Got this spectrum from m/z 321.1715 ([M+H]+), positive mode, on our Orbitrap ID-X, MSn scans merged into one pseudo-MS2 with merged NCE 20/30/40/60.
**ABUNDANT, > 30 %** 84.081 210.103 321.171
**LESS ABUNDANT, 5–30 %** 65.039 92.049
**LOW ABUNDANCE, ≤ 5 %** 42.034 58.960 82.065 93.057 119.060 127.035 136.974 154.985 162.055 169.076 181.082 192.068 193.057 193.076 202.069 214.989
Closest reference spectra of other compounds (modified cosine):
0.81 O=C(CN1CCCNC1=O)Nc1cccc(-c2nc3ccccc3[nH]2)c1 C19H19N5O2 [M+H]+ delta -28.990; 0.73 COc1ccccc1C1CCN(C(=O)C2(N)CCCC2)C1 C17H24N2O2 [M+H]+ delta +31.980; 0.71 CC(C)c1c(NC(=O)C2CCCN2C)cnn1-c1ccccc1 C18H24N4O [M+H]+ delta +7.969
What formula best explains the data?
C19H20N4O
Precursor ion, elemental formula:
C19H21N4O+
Assigned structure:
CN1CCCC1C(=O)Nc1ccc(-c2nc3ccccc3[nH]2)cc1
